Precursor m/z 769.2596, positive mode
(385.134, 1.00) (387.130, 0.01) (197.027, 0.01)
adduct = [2M+H]+
formula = C19H20N4O3S
smiles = CCS(=O)(=O)c1ccccc1C(=O)Nc1cccc(-c2nnc(C)n2C)c1
instrument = Bruker timsTOF Pro 2
collision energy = 40 eV
ccs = 259.1
